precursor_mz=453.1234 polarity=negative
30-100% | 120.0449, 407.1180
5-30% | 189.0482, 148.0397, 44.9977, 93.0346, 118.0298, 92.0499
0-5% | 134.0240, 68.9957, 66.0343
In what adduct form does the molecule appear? [M+HCOO]-. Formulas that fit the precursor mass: C20H22ClFN2O4 (0.0 ppm), C19H22FN2O5P (+0.4 ppm), C13H24N6O5S2 (+0.6 ppm), C21H20N4O3S (-1.0 ppm), C18H26F2O4S2 (+2.8 ppm); 96 CHNOPSFCl formulas within 5 ppm. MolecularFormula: C21H20N4O3S. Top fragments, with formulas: 407.1180 C21H19N4O3S-; 148.0397 C8H6NO2-; 120.0449 C7H6NO-; 118.0298 C7H4NO-; 92.0499 C6H6N-. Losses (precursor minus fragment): CH2O2 (formic acid from the adduct) to 407.1180. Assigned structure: O=C(Cn1c(=O)oc2ccccc21)NCCn1nc(-c2cccs2)cc1C1CC1. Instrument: Orbitrap ID-X, MSn scans merged into one pseudo-MS2. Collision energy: stepped or merged NCE 15/20/40/60.
